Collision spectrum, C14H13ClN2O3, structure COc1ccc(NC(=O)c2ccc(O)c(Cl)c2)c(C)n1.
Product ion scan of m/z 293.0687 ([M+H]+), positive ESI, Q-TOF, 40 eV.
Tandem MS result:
tall [30-100%]: [154.9901]
medium [5-30%]: [98.9996 / 122.0609 / 123.0562 / 124.0633 / 126.9947 / 261.0431 / 293.0700]
short [0-5%]: [125.0474 / 138.0798 / 139.0871 / 154.0063 / 165.0660 / 234.0319]
